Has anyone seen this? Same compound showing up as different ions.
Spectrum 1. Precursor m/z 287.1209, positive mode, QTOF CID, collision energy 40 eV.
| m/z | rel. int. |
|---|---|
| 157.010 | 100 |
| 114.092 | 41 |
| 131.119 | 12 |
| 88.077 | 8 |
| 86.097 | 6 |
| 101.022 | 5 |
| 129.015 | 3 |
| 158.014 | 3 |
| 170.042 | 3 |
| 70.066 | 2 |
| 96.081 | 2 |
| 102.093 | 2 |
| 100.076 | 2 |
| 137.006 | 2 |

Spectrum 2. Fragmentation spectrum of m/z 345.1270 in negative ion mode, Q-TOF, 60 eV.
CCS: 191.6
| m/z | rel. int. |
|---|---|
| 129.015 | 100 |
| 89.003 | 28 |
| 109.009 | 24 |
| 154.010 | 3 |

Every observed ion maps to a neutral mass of 286.1136 from 287.1209 as [M+H]+; 286.1131 from 345.1270 as [M+CH3COO]-.
Based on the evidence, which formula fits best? C13H16F2N2O3
Fragmentation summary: from the [M+H]+ precursor, 157.010 C7H3F2O2+, 129.015 C6H3F2O+, 88.077 C4H10NO+, 86.097 C5H12N+
Which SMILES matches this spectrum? COc1c(F)ccc(F)c1C(=O)NCC1CNCCO1
